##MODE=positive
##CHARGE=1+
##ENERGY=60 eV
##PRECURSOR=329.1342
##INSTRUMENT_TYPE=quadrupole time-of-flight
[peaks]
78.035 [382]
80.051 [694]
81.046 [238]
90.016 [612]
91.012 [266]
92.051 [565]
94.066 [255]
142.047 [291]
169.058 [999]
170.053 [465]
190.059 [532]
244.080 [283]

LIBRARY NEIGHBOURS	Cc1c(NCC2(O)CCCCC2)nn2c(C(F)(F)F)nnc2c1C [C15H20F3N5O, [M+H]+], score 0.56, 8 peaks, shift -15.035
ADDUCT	[M+H]+
FORMULA	C13H15F3N6O
FRAGMENTS	244.080 C9H9F3N5+
SMILES	Cc1c(N2CC(=O)NC(C)C2)nn2c(C(F)(F)F)nnc2c1C
